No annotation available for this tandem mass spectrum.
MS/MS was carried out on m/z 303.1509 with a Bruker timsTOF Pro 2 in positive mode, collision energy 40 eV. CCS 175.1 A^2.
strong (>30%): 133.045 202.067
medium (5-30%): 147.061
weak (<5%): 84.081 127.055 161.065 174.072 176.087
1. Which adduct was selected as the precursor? [M+H]+
2. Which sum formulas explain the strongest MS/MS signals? 202.067 C12H9FNO+, 174.072 C11H9FN+
3. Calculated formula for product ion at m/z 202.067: C12H9FNO+
4. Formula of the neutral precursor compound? C17H19FN2O2
5. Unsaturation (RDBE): 9
6. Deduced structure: Cn1c(C(=O)NCC2(CO)CC2)ccc1-c1ccc(F)cc1
